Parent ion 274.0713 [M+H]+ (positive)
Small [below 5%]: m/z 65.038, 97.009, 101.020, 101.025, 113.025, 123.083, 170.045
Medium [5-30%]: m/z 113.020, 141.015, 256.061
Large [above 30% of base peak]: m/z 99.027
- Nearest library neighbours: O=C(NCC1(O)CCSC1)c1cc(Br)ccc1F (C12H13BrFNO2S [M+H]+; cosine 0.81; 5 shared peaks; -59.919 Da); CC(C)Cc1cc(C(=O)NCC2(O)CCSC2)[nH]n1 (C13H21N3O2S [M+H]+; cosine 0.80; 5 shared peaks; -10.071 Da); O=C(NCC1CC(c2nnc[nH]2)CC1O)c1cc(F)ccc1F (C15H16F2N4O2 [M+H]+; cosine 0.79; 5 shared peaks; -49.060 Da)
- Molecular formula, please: C12H13F2NO2S
- What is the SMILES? O=C(NCC1(O)CCSC1)c1cccc(F)c1F
- Which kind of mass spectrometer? Bruker timsTOF Pro 2
- Which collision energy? 20/40/60 eV combined
- Collision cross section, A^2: 155.3
